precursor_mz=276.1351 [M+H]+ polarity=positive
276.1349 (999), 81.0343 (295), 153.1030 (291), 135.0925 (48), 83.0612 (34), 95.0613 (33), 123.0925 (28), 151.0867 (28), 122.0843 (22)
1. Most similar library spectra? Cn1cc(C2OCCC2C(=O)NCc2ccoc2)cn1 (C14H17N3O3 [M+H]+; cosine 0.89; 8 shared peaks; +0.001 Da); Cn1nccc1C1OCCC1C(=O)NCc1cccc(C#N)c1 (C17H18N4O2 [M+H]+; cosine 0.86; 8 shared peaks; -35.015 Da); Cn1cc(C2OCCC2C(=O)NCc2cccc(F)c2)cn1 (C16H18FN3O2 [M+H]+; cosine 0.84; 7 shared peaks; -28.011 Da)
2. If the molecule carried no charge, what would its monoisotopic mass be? 275.1270
3. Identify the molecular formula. C14H17N3O3
4. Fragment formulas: 153.1030 C8H13N2O+; 135.0925 C8H11N2+; 95.0613 C5H7N2+; 83.0612 C4H7N2+; 81.0343 C5H5O+
5. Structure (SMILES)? Cn1nccc1C1OCCC1C(=O)NCc1ccco1
6. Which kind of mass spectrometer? Bruker timsTOF Pro 2
7. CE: stepped 20/40/60 eV
8. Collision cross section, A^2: 165.5
